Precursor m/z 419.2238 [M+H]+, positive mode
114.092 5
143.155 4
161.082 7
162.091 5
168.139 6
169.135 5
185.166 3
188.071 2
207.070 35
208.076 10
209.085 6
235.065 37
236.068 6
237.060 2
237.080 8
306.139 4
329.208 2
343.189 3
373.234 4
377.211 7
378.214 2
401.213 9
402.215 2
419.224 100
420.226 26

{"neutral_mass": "418.2151", "candidate_formulas": "C15H33F2N4O5P (+2.1 ppm), C18H24F2N10 (+2.8 ppm), C20H30N6O2S (+3.4 ppm), C22H31ClN4O2 (+7.1 ppm); 105 CHNOPSFCl formulas within 10 ppm", "formula": "C20H30N6O2S", "fragments": "401.213 C20H29N6OS+; 377.211 C18H29N6OS+; 237.080 C10H13N4OS+; 235.065 C10H11N4OS+; 209.085 C9H13N4S+; 207.070 C9H11N4S+; 168.139 C10H18NO+; 161.082 C8H9N4+", "smiles": "CCC1CN(C(=O)Cc2c(C)nc3nc(SC)nn3c2C)C(CC)CN1C(C)=O", "instrument": "Bruker timsTOF Pro 2", "collision_energy": "40 eV", "ccs": "201.9"}
